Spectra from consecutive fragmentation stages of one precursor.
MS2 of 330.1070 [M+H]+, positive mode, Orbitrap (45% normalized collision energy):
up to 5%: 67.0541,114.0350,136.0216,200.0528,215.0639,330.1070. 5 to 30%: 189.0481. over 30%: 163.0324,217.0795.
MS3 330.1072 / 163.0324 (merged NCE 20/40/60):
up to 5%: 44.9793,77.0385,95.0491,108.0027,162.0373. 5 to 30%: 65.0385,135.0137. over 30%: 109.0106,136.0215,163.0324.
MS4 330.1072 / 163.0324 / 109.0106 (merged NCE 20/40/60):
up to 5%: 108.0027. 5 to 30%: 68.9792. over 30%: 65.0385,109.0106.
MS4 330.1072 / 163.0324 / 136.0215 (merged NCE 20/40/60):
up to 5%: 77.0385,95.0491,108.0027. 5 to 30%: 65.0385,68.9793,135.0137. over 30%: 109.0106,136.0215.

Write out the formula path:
C17H17FN3OS+, minus C9H10FNO gives C8H7N2S+, minus C2H2N2 gives C6H5S+
C17H17FN3OS+, minus C9H10FNO gives C8H7N2S+, minus CHN gives C7H6NS+
formula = C17H16FN3OS
smiles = Fc1ccc(OCC2CCN(c3nc4ccccc4s3)C2)nc1
